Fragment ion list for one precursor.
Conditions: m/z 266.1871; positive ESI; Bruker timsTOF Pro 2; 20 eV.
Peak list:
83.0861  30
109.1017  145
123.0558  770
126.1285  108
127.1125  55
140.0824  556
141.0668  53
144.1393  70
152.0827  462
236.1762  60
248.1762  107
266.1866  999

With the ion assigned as [M+H]+, the free molecule has mass 266.1871 - 1.0073 = 265.1798.
There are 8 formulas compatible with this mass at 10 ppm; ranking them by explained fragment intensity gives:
C14H23N3O2 +3.0 ppm, 100%
C9H24ClN7 +6.2 ppm, 59%
C11H24FN3O3 -1.3 ppm, 18%
C12H28NO3P -3.2 ppm, 11%
C11H27N3O2S -9.7 ppm, 11%
Only C14H23N3O2 explains m/z 248.1762, assigning it to C14H22N3O+; C9H24ClN7 does not.
The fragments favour C14H23N3O2 (+3.0 ppm; RDBE 5).
The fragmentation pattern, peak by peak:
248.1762 C14H22N3O+, loss of water (H2O)
236.1762 C13H22N3O+, loss of formaldehyde (CH2O)
152.0827 C7H10N3O+, loss of C7H14O
144.1393 C8H18NO+, loss of C6H6N2O
140.0824 C6H10N3O+, loss of C8H14O
127.1125 C8H15O+, loss of C6H9N3O
126.1285 C8H16N+, loss of C6H8N2O2
123.0558 C6H7N2O+, loss of C8H17NO
109.1017 C8H13+, loss of C6H11N3O2
Proposed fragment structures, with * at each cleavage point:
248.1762 *CCC(CNC(=O)c1c[nH]c(CC)n1)C(*)C(C)C
236.1762 *CC(CNC(=O)c1c[nH]c(CC)n1)C(*)C(C)C
152.0827 *CNC(=O)c1c[nH]c(CC)n1
144.1393 *NCC1CCOC1C(C)C
Final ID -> CCc1nc(C(=O)NCC2CCOC2C(C)C)c[nH]1 | C14H23N3O2
